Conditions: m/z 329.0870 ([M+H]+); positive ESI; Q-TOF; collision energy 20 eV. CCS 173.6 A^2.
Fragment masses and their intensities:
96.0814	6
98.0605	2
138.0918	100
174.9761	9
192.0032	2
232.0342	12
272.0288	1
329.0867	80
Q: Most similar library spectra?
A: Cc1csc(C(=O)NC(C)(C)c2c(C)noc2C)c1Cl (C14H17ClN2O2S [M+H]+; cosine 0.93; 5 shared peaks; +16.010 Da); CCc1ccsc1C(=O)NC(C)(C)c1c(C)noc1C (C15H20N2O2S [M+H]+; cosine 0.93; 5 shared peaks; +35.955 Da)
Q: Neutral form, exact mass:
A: 328.0790
Q: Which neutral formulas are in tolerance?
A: C15H15ClF2N2O2 (+2.2 ppm), C15H18ClFN2OS (-4.6 ppm), C13H23ClFO2PS (-9.7 ppm); 83 CHNOPSFCl formulas within 10 ppm
Q: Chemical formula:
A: C15H15ClF2N2O2
Q: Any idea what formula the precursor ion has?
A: C15H16ClF2N2O2+
Q: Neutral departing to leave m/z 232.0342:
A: C5H7NO
Q: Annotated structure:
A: Cc1noc(C)c1C(C)(C)NC(=O)c1ccc(Cl)c(F)c1F
